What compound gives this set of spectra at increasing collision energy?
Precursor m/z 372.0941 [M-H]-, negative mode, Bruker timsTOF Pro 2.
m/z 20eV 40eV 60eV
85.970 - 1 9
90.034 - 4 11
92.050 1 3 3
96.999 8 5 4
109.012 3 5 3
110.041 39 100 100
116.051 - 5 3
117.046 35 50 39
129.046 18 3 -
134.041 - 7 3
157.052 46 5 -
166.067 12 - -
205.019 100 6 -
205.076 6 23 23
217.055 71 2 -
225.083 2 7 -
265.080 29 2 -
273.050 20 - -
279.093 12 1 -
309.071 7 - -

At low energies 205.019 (C8H5N4OS-) dominates the spectrum; 110.041 (C6H5FN-) does so at high energies.
{"formula": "C17H16FN5O2S", "smiles": "CC(C(=O)Nc1ccccc1F)S(=O)Cc1nnnn1-c1ccccc1", "name": "N-(2-fluorophenyl)-2-[(1-phenyl-1H-1,2,3,4-tetrazol-5-yl)methanesulfinyl]propanamide"}
